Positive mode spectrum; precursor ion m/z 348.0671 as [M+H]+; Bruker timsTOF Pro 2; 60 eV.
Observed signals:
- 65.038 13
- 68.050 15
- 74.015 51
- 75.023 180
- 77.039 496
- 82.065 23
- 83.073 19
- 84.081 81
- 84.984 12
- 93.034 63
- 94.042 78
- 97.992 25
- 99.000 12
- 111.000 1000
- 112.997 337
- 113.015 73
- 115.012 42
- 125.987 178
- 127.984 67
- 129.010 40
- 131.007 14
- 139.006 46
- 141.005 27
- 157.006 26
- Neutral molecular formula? C14H18ClNO5S
- What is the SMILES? COC(=O)C1CCCCN1S(=O)(=O)c1cc(Cl)ccc1OC
